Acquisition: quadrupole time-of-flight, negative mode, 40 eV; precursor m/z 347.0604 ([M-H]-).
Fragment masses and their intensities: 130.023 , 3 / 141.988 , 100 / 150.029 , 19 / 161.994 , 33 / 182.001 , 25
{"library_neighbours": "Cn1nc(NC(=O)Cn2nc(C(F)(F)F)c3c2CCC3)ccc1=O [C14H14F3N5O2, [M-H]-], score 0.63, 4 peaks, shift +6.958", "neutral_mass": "348.0668", "candidate_formulas": "C13H12F4N4OS (+2.5 ppm), C18H9F5N2 (-2.6 ppm), C14H20O6S2 (-7.1 ppm), C12H20ClF3N2S2 (-9.1 ppm); 116 CHNOPSFCl formulas within 10 ppm", "formula": "C13H12F4N4OS", "fragments": "182.001 C4H3F3N3S-; 161.994 C4H2F2N3S-; 150.029 C4H3F3N3-; 141.988 C4HFN3S-", "groups": "amide, thioether, benzene ring, trifluoromethyl, aryl fluoride", "smiles": "Fc1cccc(NC(=O)CCSc2nncn2CC(F)(F)F)c1"}
